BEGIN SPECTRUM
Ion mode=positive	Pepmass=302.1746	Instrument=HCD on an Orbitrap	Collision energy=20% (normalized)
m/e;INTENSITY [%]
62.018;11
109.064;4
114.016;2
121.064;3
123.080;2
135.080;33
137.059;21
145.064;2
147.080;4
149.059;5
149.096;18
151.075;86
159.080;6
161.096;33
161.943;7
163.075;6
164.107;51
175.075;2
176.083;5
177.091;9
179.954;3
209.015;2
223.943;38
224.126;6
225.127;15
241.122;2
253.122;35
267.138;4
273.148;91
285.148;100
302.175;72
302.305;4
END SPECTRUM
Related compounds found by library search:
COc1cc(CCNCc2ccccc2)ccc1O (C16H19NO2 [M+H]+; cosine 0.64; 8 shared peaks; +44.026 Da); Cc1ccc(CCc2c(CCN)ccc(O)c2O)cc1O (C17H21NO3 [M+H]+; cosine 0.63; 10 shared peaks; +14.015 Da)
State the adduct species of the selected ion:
[M+H]+
Which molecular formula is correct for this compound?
C18H23NO3
Which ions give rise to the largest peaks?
285.148 C18H21O3+, 273.148 C17H21O3+, 253.122 C17H17O2+, 164.107 C10H14NO+, 151.075 C9H11O2+
Output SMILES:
c1cc(CC2NCCC3=C2CC=C(OC)C3)cc(OC)c1O
